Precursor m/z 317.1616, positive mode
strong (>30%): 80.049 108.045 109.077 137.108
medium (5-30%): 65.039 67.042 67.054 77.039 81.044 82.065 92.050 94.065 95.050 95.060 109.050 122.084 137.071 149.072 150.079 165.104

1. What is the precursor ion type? [M+H]+
2. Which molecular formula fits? C16H20N4O3
3. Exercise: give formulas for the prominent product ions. 137.108 C8H13N2+, 109.077 C6H9N2+, 108.045 C6H6NO+
4. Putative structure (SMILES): CCc1n[nH]c(=O)c(CNC(=O)c2cc(C)cc(O)n2)c1CC
5. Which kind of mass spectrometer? Bruker timsTOF Pro 2
6. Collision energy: 60 eV
7. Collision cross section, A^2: 177.4
